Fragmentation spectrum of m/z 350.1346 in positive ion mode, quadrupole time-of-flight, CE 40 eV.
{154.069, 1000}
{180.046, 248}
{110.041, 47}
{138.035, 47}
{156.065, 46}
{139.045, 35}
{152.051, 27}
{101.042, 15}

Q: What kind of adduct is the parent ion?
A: [M+H]+
Q: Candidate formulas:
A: C9H22ClF2N7OS (+2.9 ppm), C17H20FN3O2S (+3.7 ppm), C14H24FN3O2S2 (-5.9 ppm), C14H21F6NS (-7.4 ppm); 75 CHNOPSFCl formulas within 10 ppm
Q: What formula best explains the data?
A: C17H20FN3O2S
Q: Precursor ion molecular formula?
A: C17H21FN3O2S+
Q: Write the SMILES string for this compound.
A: CCc1nc(CCNC(=O)c2ccc(F)c(NC(C)=O)c2)sc1C
Q: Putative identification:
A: 3-acetamido-N-[2-(4-ethyl-5-methyl-1,3-thiazol-2-yl)ethyl]-4-fluorobenzamide
